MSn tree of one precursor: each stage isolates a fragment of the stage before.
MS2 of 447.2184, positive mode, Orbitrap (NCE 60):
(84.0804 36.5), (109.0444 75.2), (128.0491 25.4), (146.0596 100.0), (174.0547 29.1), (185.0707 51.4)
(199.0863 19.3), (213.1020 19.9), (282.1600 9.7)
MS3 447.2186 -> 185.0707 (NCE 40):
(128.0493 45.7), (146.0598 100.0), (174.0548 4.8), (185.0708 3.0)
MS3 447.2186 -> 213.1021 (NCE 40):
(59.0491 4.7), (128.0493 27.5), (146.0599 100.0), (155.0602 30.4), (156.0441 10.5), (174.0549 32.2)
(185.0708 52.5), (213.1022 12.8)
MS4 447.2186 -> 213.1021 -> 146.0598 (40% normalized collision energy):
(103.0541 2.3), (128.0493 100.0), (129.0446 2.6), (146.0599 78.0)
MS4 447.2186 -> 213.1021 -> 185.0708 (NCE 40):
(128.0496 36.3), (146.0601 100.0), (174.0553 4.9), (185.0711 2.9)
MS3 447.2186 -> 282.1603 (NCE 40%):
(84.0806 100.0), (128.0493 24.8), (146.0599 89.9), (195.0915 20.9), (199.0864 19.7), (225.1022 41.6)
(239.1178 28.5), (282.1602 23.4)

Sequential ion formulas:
C26H28FN4O2+ -(C15H19FN2O)-> C11H9N2O+
C26H28FN4O2+ -(C13H15FN2O)-> C13H13N2O+ -(C4H5N)-> C9H8NO+
C26H28FN4O2+ -(C13H15FN2O)-> C13H13N2O+ -(C2H4)-> C11H9N2O+
C26H28FN4O2+ -(C9H8FNO)-> C17H20N3O+
adduct	[M+H]+
formula	C26H27FN4O2
smiles	O=C(c1nccc2ccccc12)N1CCCN(C2CCN(Cc3ccc(F)cc3)C2=O)CC1
name	1-[(4-FLUOROPHENYL)METHYL]-3-[4-(ISOQUINOLINE-1-CARBONYL)-1,4-DIAZEPAN-1-YL]PYRROLIDIN-2-ONE
